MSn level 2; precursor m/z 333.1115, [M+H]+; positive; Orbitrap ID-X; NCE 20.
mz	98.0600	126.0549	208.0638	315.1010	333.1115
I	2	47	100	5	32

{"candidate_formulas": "C16H17ClN4O2 (+0.7 ppm), C12H22ClFO7 (+1.2 ppm), C10H18F2N2O8 (+3.3 ppm); 40 CHNOPSFCl formulas within 5 ppm", "formula": "C16H17ClN4O2", "neutral_losses": "H2O (water) to 315.1010", "smiles": "Cc1cn(-c2ccc(Cl)cc2)nc1NC(=O)C1CCNC(=O)C1"}
